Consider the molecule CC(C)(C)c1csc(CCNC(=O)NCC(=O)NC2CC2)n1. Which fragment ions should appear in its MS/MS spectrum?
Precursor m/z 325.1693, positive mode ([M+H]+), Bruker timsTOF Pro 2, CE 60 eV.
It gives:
```text
#1 (138.038 19)
#2 (140.053 48)
#3 (152.053 79)
#4 (153.061 100)
#5 (154.059 17)
#6 (155.077 69)
#7 (168.085 82)
#8 (211.091 16)
```
Collision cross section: 181.2
